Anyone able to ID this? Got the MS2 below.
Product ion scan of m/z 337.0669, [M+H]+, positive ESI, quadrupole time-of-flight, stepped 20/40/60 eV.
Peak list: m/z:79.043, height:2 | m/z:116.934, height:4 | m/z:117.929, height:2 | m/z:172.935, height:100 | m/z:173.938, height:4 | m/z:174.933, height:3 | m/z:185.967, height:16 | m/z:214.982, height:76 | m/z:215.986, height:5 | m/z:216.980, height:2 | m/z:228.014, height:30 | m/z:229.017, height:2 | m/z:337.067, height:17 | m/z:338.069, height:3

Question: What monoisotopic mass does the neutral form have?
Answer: 336.0586
Question: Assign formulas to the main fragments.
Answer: 228.014 C8H11BrN3+; 214.982 C7H8BrN2O+; 185.967 C5H5BrN3+; 172.935 C4H2BrN2O+
Question: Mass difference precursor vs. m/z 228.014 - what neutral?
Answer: C6H7NO
Question: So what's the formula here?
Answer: C14H17BrN4O
Question: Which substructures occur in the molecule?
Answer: amide, pyridine, pyrazole, aryl bromide
Question: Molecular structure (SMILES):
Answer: Cc1cccnc1N(C)C(=O)c1nn(C(C)C)cc1Br
